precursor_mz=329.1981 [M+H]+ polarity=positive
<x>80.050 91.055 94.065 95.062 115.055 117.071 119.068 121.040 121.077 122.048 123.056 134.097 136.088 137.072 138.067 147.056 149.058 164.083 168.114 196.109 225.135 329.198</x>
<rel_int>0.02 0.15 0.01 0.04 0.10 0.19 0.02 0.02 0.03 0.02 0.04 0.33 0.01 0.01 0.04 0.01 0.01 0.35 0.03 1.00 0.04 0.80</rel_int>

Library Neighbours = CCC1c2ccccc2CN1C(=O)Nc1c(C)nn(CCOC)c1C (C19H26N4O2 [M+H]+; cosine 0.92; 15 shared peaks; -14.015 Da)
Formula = C18H24N4O2
Smiles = COCCn1nc(C)c(NC(=O)NC2CC2c2ccccc2)c1C
Instrument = Bruker timsTOF Pro 2
Collision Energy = 20/40/60 eV combined
Ccs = 183.3
